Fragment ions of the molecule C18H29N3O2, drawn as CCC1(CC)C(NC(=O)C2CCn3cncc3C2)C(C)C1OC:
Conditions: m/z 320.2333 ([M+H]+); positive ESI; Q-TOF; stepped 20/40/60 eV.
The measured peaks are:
{"data": [[77.039, 3], [81.045, 5, "C4H5N2+"], [81.070, 4, "C6H9+"], [94.065, 7, "C6H8N+"], [104.050, 4, "C7H6N+"], [121.076, 37, "C7H9N2+"], [149.072, 10, "C8H9N2O+"], [166.098, 7, "C8H12N3O+"], [206.129, 22, "C11H16N3O+"], [248.176, 13, "C14H22N3O+"], [288.207, 3, "C17H26N3O+"], [320.234, 100, "C18H30N3O2+"]]}
Collision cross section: 187.1
